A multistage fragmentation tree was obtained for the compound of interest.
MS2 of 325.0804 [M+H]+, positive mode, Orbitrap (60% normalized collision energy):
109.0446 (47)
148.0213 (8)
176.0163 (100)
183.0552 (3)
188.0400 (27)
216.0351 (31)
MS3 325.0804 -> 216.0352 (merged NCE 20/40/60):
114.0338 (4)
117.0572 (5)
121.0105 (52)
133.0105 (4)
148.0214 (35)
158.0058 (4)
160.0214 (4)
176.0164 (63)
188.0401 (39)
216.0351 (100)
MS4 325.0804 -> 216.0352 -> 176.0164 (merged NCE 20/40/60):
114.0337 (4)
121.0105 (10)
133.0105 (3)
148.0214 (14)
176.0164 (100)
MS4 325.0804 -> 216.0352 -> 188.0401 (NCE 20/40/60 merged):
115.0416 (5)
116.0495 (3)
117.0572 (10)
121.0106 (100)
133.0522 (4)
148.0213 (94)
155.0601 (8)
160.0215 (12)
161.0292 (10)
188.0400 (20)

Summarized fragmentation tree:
C18H14FN2OS+ -(C7H6F)-> C11H8N2OS+ -(C2H2N)-> C9H6NOS+
C18H14FN2OS+ -(C7H6F)-> C11H8N2OS+ -(CO)-> C10H8N2S+
Q: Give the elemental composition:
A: C18H13FN2OS
Q: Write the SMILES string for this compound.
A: N#CCSc1nccc2c(OCc3ccc(F)cc3)cccc12
